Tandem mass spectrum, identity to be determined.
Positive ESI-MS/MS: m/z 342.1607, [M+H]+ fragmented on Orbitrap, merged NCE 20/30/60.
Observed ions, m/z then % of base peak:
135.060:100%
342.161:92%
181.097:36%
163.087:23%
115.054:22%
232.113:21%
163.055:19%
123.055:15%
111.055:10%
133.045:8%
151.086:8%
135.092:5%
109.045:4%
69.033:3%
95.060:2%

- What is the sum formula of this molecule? C19H20FN3O2
- What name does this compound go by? 2-({1-[1-(4-fluorophenyl)cyclopropanecarbonyl]azetidin-3-yl}methyl)-6-methyl-2,3-dihydropyridazin-3-one
- Identify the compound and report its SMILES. Cc1ccc(=O)n(CC2CN(C(=O)C3(c4ccc(F)cc4)CC3)C2)n1
